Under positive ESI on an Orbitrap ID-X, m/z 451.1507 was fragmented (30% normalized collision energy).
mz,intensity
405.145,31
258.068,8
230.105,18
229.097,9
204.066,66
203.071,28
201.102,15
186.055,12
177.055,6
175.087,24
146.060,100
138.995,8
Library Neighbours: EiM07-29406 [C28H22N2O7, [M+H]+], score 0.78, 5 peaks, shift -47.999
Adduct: [M+H]+
Candidate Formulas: C24H22N2O7 (+1.6 ppm), C22H27FN2O3S2 (-2.9 ppm), C23H17F3N6O (+4.1 ppm), C10H24F5N6O6P (+4.3 ppm), C19H31ClN2O4S2 (+4.5 ppm); 141 CHNOPSFCl formulas within 5 ppm
Formula: C24H22N2O7
Precursor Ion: C24H23N2O7+
Smiles: Cc1cc(=O)oc2cc(OC(C)C(=O)NC(Cc3c[nH]c4ccc(O)cc34)C(=O)O)ccc12
